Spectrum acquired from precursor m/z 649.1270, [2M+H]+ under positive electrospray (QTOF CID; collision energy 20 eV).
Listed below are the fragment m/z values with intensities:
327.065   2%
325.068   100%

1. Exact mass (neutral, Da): 324.0602
2. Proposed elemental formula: C14H16N2O3S2
